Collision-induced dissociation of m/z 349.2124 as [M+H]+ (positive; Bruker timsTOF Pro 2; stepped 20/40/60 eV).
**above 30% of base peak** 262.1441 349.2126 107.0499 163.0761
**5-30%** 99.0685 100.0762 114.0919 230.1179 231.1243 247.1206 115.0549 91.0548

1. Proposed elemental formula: C19H28N2O4
2. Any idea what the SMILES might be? CC=Cc1ccc(OCC(=O)N(C)CCN2CCOCC2)c(OC)c1
3. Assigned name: 2-[2-methoxy-4-(prop-1-en-1-yl)phenoxy]-N-methyl-N-[2-(morpholin-4-yl)ethyl]acetamide
